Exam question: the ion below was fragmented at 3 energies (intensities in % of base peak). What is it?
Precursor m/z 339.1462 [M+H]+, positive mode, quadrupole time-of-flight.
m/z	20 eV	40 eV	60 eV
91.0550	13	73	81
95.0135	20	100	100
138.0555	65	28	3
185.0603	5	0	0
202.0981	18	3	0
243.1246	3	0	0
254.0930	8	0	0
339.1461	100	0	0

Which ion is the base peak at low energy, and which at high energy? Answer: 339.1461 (C18H19N4O3+) and 95.0135 (C5H3O2+), respectively.
FRAGMENTS: 202.0981 C11H12N3O+; 138.0555 C7H8NO2+; 95.0135 C5H3O2+; 91.0550 C7H7+
FORMULA: C18H18N4O3
SMILES: O=C(c1ccoc1)N1CCOCC1c1ncn(Cc2ccccc2)n1
NAME: 3-(1-benzyl-1H-1,2,4-triazol-3-yl)-4-(furan-3-carbonyl)morpholine
